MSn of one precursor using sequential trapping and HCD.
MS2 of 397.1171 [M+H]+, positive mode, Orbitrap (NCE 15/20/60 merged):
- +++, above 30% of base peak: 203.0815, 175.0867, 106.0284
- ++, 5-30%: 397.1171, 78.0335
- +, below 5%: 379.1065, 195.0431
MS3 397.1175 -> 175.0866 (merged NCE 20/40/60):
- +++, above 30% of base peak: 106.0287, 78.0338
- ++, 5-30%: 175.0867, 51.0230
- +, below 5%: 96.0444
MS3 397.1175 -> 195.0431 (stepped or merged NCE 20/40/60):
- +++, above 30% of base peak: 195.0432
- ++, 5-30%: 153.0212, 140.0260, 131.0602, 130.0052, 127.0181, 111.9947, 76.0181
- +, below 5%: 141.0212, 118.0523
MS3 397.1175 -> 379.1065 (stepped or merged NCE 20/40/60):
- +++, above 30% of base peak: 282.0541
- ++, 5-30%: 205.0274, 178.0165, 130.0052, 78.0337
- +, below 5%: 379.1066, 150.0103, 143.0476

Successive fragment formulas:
C19H18ClN6O2+ -(C9H7ClN4O)-> C10H11N2O+
C19H18ClN6O2+ -(C11H10N2O2)-> C8H8ClN4+
C19H18ClN6O2+ -(H2O)-> C19H16ClN6O+
formula: C19H17ClN6O2
smiles: O=C(Nc1ccn(-c2ncccc2Cl)n1)C1CCCN1C(=O)c1ccncc1
